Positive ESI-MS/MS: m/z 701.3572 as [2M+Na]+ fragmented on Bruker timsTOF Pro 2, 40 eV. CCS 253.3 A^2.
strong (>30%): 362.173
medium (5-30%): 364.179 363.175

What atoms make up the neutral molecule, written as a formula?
C21H25NO3
